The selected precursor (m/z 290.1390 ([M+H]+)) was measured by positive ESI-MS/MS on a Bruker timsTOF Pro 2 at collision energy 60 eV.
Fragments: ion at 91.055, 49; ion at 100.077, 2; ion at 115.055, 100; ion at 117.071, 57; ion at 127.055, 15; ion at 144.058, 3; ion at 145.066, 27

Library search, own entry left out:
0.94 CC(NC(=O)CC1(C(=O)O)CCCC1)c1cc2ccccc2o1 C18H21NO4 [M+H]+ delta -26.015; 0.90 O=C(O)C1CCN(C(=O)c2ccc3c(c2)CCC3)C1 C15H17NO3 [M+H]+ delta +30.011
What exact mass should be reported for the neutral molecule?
289.1314
Formula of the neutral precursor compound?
C16H19NO4
Fragment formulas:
145.066 C10H9O+, 144.058 C10H8O+, 127.055 C10H7+, 117.071 C9H9+, 115.055 C9H7+, 91.055 C7H7+
Degrees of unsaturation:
8
2D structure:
CC(c1cc2ccccc2o1)N(C)C(=O)CCCC(=O)O
